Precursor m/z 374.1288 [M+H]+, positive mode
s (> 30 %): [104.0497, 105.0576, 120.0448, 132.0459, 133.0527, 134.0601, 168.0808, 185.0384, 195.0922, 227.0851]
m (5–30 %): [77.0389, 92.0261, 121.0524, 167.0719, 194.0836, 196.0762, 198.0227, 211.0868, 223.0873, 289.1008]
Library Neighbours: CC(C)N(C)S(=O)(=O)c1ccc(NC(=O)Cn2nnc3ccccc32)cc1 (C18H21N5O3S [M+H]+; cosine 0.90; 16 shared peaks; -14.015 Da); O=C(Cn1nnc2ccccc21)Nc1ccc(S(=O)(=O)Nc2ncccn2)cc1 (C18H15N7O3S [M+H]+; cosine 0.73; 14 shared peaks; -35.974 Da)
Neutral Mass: 373.1209
Formula: C17H19N5O3S
Smiles: CC(C)NS(=O)(=O)c1ccc(NC(=O)Cn2nnc3ccccc32)cc1
Instrument: Bruker timsTOF Pro 2
Collision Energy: 40 eV
Ccs: 178.6
